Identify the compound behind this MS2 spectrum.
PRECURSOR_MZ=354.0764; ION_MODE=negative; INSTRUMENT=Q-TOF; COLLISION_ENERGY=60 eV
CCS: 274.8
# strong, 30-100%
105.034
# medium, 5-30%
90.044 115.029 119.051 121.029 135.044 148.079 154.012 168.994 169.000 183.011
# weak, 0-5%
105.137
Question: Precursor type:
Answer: [M-H]-
Question: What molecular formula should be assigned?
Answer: C14H17N3O6S
Question: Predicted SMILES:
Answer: COc1ccc(S(=O)(=O)Nc2cn(C)nc2OC)cc1CC(=O)O
Question: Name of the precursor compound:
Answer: 2-{2-methoxy-5-[(3-methoxy-1-methyl-1H-pyrazol-4-yl)sulfamoyl]phenyl}acetic acid
